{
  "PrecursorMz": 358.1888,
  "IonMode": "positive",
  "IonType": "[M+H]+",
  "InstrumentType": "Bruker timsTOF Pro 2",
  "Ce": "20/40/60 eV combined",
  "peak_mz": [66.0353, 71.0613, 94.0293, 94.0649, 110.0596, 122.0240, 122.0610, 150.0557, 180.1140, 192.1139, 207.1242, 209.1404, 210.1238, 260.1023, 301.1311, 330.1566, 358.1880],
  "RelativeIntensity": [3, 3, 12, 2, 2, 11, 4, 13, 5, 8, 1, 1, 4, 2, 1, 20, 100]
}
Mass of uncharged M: 357.1801. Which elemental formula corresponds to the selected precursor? C18H24N5O3+. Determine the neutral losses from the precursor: C2H4 (ethylene) to 330.1566. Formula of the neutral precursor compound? C18H23N5O3. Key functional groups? amide, phenol, aniline nitrogen, pyridine, pyrrolidine, pyrimidine. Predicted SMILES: CCOc1cc(C(=O)N2CCC(c3cc(O)nc(N(C)C)n3)C2)ccn1.
